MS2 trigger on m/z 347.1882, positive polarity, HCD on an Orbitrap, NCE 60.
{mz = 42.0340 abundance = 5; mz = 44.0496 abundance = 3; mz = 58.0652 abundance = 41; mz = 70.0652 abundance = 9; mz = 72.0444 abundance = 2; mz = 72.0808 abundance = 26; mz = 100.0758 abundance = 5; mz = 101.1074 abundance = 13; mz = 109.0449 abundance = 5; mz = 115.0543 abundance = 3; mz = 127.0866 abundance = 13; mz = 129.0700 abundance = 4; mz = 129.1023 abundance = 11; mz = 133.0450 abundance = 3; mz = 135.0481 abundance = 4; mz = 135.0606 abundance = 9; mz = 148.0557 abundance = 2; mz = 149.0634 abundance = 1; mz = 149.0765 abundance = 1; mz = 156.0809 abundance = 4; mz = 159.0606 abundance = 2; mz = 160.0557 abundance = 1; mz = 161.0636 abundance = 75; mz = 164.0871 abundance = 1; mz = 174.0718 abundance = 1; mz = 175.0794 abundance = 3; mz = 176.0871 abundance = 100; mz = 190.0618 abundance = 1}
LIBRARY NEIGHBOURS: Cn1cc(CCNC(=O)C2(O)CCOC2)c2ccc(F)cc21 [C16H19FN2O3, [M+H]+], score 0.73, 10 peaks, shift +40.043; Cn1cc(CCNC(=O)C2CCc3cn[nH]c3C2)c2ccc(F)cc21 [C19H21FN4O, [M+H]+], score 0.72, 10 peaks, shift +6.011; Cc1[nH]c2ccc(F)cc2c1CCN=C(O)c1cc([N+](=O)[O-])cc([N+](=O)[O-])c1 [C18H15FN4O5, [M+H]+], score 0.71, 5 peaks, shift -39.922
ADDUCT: [M+H]+
CANDIDATE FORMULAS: C18H23FN4O2 (+1.2 ppm), C12H29Cl2FN6 (-1.6 ppm), C10H27FN6O4S (+3.1 ppm); 20 CHNOPSFCl formulas within 5 ppm
FORMULA: C18H23FN4O2
FRAGMENTS: 176.0871 C11H11FN+; 161.0636 C10H8FN+; 58.0652 C3H8N+
DIAGNOSTIC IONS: 109.0449 = fluorobenzyl
GROUPS: lactam, urea, benzene ring, indole, piperazine, aryl fluoride
SMILES: CC1CN(C(=O)NCCc2cn(C)c3cc(F)ccc23)CC(=O)N1C
